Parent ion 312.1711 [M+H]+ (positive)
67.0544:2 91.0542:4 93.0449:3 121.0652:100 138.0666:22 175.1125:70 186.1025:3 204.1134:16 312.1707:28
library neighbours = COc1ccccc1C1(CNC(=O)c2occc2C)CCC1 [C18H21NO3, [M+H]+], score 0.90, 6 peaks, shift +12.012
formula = C18H21N3O2
fragments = 175.1125 C12H15O+; 138.0666 C6H8N3O+; 121.0652 C8H9O+
smiles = C1CCC1(CNC(=O)c1cnc(C)cn1)c1ccccc1OC
instrument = Bruker timsTOF Pro 2
collision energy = 20 eV
ccs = 172.5
